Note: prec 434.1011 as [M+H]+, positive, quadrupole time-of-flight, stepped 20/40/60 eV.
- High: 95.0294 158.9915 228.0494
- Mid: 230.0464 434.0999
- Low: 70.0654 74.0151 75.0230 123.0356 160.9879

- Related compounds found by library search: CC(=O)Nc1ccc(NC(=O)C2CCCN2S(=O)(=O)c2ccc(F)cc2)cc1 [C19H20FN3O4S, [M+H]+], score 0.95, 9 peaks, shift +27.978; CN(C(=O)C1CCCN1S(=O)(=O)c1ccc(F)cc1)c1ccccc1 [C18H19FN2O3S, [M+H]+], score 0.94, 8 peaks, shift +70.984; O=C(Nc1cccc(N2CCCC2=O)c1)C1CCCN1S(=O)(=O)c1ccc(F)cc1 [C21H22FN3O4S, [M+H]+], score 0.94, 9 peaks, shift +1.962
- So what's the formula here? C20H20FN3O3S2
- Assign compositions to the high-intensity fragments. 228.0494 C10H11FNO2S+, 158.9915 C6H4FO2S+, 95.0294 C6H4F+
- Suggested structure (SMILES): N#CCCSc1ccccc1NC(=O)C1CCCN1S(=O)(=O)c1ccc(F)cc1
